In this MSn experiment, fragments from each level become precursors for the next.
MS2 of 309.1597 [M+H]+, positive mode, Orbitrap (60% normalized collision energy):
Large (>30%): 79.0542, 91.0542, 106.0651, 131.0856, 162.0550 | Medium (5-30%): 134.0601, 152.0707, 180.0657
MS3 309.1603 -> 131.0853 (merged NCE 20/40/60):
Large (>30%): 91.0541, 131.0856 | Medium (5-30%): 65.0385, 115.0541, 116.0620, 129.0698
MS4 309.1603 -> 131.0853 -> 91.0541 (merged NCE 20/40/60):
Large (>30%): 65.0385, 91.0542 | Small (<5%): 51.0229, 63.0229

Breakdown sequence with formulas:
C19H21N2O2+ -(C9H10N2O2)-> C10H11+ -(C3H4)-> C7H7+
FORMULA: C19H20N2O2
SMILES: O=C(c1cccc2c1OCCN2)N1CCC(c2ccccc2)C1
NAME: 8-(3-phenylpyrrolidine-1-carbonyl)-3,4-dihydro-2H-1,4-benzoxazine
